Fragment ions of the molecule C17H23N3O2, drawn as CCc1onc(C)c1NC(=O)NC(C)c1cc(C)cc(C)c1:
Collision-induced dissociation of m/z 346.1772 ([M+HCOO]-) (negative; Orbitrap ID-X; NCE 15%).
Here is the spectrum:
up to 5%: 72.0450	125.0715	346.1772. 5 to 30%: 84.0450. over 30%: 44.9977	259.1445	300.1712.
